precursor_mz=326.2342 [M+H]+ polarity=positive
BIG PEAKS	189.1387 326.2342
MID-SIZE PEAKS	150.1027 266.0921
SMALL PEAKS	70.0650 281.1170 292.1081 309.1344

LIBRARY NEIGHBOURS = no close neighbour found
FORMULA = C19H27N5
PRECURSOR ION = C19H28N5+
FRAGMENTS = 189.1387 C12H17N2+, 150.1027 C8H12N3+
GROUPS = tertiary amine; aniline nitrogen; benzene ring; piperazine
SMILES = Cc1ccccc1N1CCN(CCc2nnc3n2CCCC3)CC1
NAME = Dapiprazole
INSTRUMENT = Orbitrap ID-X
COLLISION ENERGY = NCE 20%
